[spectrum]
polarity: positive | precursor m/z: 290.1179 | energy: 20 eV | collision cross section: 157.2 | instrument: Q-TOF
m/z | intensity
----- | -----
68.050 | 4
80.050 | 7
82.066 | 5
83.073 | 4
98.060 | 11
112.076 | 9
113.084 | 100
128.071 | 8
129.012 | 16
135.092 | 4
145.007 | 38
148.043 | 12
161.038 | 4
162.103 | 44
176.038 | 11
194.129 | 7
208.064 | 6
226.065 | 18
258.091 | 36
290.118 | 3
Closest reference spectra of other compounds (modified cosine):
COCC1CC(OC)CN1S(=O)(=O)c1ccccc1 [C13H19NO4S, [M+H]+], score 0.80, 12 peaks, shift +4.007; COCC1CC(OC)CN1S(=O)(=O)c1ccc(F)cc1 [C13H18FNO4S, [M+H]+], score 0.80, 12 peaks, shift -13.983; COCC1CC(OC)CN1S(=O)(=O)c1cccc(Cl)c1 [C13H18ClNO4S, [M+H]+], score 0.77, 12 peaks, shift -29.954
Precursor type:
[M+H]+
What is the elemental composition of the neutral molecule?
C11H19N3O4S
Neutral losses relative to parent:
CH4O (methanol) to 258.091
State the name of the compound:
4-{[(2S,4S)-4-methoxy-2-(methoxymethyl)pyrrolidin-1-yl]sulfonyl}-1-methyl-1H-pyrazole
2D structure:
COC1CC(COC)N(S(=O)(=O)c2cnn(C)c2)C1
